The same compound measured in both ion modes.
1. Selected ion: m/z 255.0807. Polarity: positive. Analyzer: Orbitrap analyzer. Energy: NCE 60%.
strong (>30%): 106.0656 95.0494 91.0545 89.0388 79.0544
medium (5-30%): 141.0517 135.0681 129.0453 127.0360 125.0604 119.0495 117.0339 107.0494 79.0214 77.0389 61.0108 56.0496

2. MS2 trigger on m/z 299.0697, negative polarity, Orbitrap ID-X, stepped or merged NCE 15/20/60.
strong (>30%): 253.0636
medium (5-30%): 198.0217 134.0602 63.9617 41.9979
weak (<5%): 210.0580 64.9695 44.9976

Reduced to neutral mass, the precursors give 254.0734 from 255.0807 as [M+H]+, 254.0715 from 299.0697 as [M+HCOO]-.
{"formula": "C11H14N2O3S", "fragments": "from the [M+HCOO]- precursor, 253.0636 C11H13N2O3S-; 198.0217 C8H8NO3S-; 134.0602 C8H8NO-; 63.9617 O2S-; 41.9979 CNO-", "smiles": "Cc1ccc(S(=O)(=O)NC2CC2)cc1C(N)=O"}
